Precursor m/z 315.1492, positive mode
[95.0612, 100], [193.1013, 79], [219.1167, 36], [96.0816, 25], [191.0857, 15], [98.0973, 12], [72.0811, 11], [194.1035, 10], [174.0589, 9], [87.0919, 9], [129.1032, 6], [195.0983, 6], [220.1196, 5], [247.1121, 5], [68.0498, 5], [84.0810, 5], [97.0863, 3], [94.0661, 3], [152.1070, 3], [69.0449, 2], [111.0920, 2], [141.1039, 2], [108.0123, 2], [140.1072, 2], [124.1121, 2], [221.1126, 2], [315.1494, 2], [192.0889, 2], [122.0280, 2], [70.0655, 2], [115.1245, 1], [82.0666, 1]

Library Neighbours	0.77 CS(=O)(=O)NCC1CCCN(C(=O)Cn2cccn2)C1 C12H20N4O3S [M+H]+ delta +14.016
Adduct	[M+H]+
Neutral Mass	314.1413
Formula	C13H22N4O3S
Precursor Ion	C13H23N4O3S+
Fragments	219.1167 C9H19N2O2S+, 193.1013 C7H17N2O2S+, 191.0857 C7H15N2O2S+, 174.0589 C7H12NO2S+, 98.0973 C6H12N+, 96.0816 C6H10N+, 95.0612 C5H7N2+, 72.0811 C4H10N+
Rdbe	5
Groups	amide; sulfonamide; piperidine; pyrazole
Smiles	CC(C(=O)N1CCCC(CNS(C)(=O)=O)C1)n1cccn1
Name	N-({1-[2-(1H-pyrazol-1-yl)propanoyl]piperidin-3-yl}methyl)methanesulfonamide
Instrument	Bruker timsTOF Pro 2
Collision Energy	40 eV
Ccs	165.2
